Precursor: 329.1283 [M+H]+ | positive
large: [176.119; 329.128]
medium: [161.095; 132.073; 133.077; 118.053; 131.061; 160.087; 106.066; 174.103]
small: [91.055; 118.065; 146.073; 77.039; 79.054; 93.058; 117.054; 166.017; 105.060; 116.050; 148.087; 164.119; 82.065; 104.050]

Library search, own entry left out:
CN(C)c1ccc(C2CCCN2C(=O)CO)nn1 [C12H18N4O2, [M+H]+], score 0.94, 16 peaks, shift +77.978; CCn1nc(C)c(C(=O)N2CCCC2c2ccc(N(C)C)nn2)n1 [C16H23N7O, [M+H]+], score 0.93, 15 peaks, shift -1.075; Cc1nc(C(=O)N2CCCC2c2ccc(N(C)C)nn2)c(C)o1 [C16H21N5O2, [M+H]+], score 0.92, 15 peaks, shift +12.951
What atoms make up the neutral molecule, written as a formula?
C16H17ClN6
Interpreted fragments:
176.119 C10H14N3+, 174.103 C10H12N3+, 161.095 C9H11N3+, 160.087 C9H10N3+, 131.061 C8H7N2+, 118.053 C7H6N2+
Structure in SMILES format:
CN(C)c1ccc(C2CCCN2c2ncc(C#N)cc2Cl)nn1
MS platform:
Bruker timsTOF Pro 2
Energy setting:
stepped 20/40/60 eV
CCS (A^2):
179.3
